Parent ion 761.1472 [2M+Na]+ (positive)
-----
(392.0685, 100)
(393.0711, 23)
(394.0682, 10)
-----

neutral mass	369.0783
formula	C18H15N3O4S
instrument	Bruker timsTOF Pro 2
collision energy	40 eV
ccs	253.9
